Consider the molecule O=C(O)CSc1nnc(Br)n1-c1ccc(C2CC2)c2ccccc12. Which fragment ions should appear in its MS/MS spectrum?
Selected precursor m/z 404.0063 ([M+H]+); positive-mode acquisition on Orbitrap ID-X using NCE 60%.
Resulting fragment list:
# 5 to 30%
166.0779 [C13H10+], 219.0923 [C15H11N2+], 180.0811, 192.0812, 152.0621 [C12H8+], 221.1079, 206.0843, 204.0812
# over 30%
105.9284, 132.9395, 167.0857 [C13H11+], 165.0700 [C13H9+]
